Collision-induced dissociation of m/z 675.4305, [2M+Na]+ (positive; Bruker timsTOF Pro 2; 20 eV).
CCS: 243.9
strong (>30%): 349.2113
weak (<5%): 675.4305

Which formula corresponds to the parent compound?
C17H30N2O4
Parent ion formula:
C34H60N4NaO8+
